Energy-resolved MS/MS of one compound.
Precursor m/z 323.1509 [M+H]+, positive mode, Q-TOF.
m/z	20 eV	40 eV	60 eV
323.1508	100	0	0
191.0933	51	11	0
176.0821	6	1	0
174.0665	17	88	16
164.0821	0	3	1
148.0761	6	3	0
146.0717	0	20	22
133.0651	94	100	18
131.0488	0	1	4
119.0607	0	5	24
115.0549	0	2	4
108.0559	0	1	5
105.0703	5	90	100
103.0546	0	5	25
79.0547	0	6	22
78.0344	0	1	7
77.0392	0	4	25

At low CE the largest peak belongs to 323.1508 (C18H19N4O2+); by high CE, 105.0703 (C8H9+) is largest.
Write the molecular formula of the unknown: C18H18N4O2. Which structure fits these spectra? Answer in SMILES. Cc1cc2ncc(C(=O)NC3CCOc4ccccc43)c(C)n2n1. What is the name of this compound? N-(3,4-dihydro-2H-1-benzopyran-4-yl)-2,7-dimethylpyrazolo[1,5-a]pyrimidine-6-carboxamide.
